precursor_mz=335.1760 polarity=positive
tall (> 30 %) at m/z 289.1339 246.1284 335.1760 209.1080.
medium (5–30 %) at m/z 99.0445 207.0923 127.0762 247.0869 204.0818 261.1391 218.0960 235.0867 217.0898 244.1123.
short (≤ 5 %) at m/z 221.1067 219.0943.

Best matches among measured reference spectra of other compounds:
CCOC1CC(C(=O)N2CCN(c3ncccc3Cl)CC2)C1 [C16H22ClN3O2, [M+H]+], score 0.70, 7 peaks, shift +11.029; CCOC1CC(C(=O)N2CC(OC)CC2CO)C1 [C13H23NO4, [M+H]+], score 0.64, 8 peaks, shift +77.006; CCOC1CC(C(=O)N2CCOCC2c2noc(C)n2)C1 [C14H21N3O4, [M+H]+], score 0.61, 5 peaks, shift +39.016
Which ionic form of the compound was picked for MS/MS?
[M+H]+
Write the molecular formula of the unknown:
C21H22N2O2
Label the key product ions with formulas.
289.1339 C19H17N2O+, 209.1080 C14H13N2+, 99.0445 C5H7O2+
Inferred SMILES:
CCOC1CC(C(=O)Nc2c(-c3ccccc3)[nH]c3ccccc23)C1
Instrument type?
Bruker timsTOF Pro 2
Energy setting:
20 eV
CCS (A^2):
181.6
